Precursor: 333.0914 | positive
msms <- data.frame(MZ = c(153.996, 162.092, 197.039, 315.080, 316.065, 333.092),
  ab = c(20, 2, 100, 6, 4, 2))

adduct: [M+H]+
neutral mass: 332.0831
candidate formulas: C16H14ClFN4O (+0.3 ppm), C16H16N2O4S (+3.1 ppm), C9H16F3N4O4P (-6.0 ppm), C8H15ClF2N6O4 (+9.0 ppm); 90 CHNOPSFCl formulas within 10 ppm
formula: C16H16N2O4S
fragments: 316.065 C16H14NO4S+; 315.080 C16H15N2O3S+; 153.996 C6H4NO2S+
smiles: NC(=O)c1ccc(C(=O)N2CCOc3ccccc3C2CO)s1
instrument: Bruker timsTOF Pro 2
collision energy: 20 eV
